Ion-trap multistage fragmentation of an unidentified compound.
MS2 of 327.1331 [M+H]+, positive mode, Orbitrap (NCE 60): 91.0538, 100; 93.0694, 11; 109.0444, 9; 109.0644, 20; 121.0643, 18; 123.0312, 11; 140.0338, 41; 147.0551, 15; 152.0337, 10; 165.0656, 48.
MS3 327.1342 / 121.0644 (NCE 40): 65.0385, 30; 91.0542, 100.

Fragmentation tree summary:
C18H19N2O4+, minus C10H10N2O3 gives C8H9O+
Formula	C18H18N2O4
Smiles	COc1ccccc1CN(C(=O)c1cncc(C(=O)O)c1)C1CC1
